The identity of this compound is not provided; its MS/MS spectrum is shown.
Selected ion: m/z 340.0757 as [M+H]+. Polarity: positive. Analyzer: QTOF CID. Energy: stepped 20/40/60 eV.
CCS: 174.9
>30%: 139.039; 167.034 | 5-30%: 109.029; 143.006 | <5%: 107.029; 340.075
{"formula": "C16H15ClFNO4", "smiles": "Cc1occc(=O)c1OCC(=O)N(C)Cc1ccc(F)c(Cl)c1", "name": "N-[(3-chloro-4-fluorophenyl)methyl]-N-methyl-2-[(2-methyl-4-oxo-4H-pyran-3-yl)oxy]acetamide"}
